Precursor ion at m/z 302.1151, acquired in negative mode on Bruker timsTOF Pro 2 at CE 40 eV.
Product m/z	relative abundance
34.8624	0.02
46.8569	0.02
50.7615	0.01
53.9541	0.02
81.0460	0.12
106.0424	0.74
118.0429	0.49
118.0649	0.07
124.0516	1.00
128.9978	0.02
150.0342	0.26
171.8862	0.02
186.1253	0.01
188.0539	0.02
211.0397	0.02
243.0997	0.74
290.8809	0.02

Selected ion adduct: [M-H]-. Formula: C15H17N3O4. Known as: 3-methoxy-4-{2-[(1-methyl-1H-pyrazol-5-yl)formamido]ethyl}benzoic acid. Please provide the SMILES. COc1cc(C(=O)O)ccc1CCNC(=O)c1ccnn1C.
